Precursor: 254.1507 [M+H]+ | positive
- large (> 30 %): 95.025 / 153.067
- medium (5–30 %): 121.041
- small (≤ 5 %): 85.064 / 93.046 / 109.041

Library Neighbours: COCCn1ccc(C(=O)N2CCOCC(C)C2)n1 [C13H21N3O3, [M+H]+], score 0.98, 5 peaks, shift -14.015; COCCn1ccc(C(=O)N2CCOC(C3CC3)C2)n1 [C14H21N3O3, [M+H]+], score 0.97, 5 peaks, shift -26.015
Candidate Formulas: C12H19N3O3 (+3.1 ppm), C10H21F2N3S (+3.9 ppm), C11H24ClNO3 (-4.1 ppm); 8 CHNOPSFCl formulas within 10 ppm
Formula: C12H19N3O3
Fragments: 153.067 C7H9N2O2+, 121.041 C6H5N2O+, 109.041 C5H5N2O+, 95.025 C4H3N2O+
Smiles: COCCn1ccc(C(=O)NCC2CCCO2)n1
Instrument: Bruker timsTOF Pro 2
Collision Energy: 40 eV
